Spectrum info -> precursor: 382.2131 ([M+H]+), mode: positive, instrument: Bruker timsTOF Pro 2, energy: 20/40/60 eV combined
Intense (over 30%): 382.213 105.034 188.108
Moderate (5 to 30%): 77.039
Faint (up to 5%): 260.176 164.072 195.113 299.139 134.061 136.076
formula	C22H27N3O3
smiles	CC(C)c1cc(C(=O)N(C)C2CCN(C(=O)c3ccccc3)CC2)cc(O)n1
